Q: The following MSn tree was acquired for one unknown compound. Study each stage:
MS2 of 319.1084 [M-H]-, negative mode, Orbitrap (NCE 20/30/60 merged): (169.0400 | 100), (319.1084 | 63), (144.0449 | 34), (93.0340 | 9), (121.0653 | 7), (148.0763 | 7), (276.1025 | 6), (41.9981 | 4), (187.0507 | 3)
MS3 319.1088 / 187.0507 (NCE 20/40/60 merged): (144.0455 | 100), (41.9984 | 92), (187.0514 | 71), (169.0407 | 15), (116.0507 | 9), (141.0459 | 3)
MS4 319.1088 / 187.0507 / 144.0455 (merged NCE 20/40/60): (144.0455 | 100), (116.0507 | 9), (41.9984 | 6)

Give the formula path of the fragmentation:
C19H15N2O3-, minus C9H8O gives C10H7N2O2-, minus CHNO gives C9H6NO-
1. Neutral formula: C19H16N2O3
2. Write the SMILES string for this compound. c1ccc2c(=O)[nH]cc(C(=O)NC3c4ccccc4OC3C)c2c1
